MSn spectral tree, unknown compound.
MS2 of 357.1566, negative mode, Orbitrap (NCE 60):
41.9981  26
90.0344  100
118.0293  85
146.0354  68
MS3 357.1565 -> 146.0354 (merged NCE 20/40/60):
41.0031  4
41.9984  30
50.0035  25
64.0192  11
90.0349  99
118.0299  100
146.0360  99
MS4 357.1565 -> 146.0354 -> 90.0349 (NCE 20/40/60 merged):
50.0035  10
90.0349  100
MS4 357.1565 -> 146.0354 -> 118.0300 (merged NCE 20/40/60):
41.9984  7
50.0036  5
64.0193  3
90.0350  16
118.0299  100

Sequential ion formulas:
C18H21N4O4- -(C11H17NO3)-> C7H4N3O- -(CN2O)-> C6H4N-
C18H21N4O4- -(C11H17NO3)-> C7H4N3O- -(N2)-> C7H4NO-
Name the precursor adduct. [M-H]-. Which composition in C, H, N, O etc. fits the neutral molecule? C18H22N4O4. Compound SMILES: O=C(O)CCC1CCCN(C(=O)CCn2nnc3ccccc3c2=O)C1.
